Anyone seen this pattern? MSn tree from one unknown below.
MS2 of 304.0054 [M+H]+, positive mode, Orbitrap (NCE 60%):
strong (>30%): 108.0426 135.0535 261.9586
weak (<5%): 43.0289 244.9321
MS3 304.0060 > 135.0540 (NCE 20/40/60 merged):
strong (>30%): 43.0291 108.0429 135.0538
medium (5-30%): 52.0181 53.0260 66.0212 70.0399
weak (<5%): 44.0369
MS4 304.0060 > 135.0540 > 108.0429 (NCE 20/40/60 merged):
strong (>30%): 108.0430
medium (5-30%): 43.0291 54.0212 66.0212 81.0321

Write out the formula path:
C8H11IN5+ -(C3H6I)-> C5H5N5+ -(CHN)-> C4H4N4+
{"formula": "C8H10IN5", "smiles": "c12c(N)ncnc1n(C(C)C)nc2I"}
